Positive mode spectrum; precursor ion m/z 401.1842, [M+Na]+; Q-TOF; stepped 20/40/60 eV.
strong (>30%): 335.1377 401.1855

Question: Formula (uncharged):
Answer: C23H26N2O3
Question: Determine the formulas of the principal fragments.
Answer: 335.1377 C18H20N2NaO3+
Question: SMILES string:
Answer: C12C(=O)N(CC(=O)N3CCCc4cc(C(C)C)ccc43)C(=O)C1C1C=CC2C1
